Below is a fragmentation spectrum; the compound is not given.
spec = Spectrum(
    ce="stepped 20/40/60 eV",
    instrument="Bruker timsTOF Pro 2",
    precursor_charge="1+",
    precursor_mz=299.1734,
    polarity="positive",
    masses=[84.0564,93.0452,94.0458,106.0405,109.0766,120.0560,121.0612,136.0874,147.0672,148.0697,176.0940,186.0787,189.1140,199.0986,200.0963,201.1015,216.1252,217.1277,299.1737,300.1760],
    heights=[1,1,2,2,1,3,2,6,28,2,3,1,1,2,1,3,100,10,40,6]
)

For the [M+H]+ case the neutral comes to 299.1734 - 1.0073 = 298.1661 Da.
22 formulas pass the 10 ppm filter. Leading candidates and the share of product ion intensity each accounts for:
C11H19FN8O -1.5 ppm, 27%
C14H18N8 +2.3 ppm, 86%
C13H22F4N2O -2.4 ppm, 67%
C9H24FN6O2P -7.1 ppm, 59%
C11H22N8S -9.0 ppm, 26%
Highest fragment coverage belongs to C14H18N8, which deviates by +2.3 ppm and has RDBE 10.
Sub-formulas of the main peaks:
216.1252 C11H14N5+, loss of C3H5N3
176.0940 C8H10N5+, loss of C6H9N3
147.0672 C7H7N4+, loss of C7H12N4
136.0874 C7H10N3+, loss of C7H9N5
Which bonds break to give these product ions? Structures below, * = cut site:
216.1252 *C1CCCN1c1nc(C)nc2c1cnn2C
176.0940 *CN(*)c1nc(C)nc2c1cnn2C
147.0672 *c1nc(C)nc2c1cnn2C
136.0874 *CCCC(*)c1nncn1C
Candidate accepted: Cc1nc(N2CCCC2c2nncn2C)c2cnn(C)c2n1, C14H18N8.
